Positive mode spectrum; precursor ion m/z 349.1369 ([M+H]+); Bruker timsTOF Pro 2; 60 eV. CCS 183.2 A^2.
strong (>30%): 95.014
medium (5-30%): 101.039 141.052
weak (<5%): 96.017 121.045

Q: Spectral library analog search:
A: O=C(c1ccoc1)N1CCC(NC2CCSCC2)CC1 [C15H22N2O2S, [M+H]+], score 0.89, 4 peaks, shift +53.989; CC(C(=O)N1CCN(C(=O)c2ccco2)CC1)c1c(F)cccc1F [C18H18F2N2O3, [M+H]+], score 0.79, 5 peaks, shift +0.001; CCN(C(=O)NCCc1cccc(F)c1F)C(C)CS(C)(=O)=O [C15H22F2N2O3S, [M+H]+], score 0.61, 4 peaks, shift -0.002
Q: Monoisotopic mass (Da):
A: 348.1285
Q: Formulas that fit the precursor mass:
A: C18H18F2N2O3 (+3.1 ppm), C17H20N2O6 (-7.2 ppm), C16H18ClFN6 (+8.8 ppm); 85 CHNOPSFCl formulas within 10 ppm
Q: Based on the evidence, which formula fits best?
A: C18H18F2N2O3
Q: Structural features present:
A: amide, benzene ring, pyrrolidine, furan, aryl fluoride
Q: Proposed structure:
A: CC(NC(=O)C1CCCN1C(=O)c1ccco1)c1ccc(F)c(F)c1
